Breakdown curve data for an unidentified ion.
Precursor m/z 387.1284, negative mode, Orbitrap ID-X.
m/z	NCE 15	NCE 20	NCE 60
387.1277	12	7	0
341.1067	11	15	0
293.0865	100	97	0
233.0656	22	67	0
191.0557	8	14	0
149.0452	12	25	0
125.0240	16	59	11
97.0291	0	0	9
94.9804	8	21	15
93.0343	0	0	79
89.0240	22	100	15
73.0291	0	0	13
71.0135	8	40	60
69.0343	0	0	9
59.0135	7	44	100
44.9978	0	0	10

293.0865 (C11H17O9-) dominates at low energy and 59.0135 (C2H3O2-) at high energy.
adduct: [M-H]-
formula: C17H24O10
smiles: OCC1(O)COC(OCC2OC(Oc3ccccc3)C(O)C(O)C2O)C1O
